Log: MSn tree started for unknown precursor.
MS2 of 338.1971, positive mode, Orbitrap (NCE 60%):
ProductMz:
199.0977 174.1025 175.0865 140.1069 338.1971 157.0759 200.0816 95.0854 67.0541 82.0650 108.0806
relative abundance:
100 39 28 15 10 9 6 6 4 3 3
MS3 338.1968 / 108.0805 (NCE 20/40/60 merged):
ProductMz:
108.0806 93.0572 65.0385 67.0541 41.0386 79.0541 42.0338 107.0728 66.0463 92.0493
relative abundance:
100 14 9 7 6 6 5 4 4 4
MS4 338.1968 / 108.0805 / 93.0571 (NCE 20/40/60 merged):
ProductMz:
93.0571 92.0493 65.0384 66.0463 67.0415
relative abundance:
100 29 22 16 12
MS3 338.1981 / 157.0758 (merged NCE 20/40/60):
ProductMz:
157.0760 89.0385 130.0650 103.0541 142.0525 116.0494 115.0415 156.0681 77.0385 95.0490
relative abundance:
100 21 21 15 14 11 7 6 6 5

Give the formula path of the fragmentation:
C19H24N5O+, minus C9H15N3O gives C10H9N2+
Adduct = [M+H]+
Formula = C19H23N5O
Smiles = O=c1cc(CCC(C)C)[nH]c(Nc2nc(C)c3cccc(C)c3n2)n1
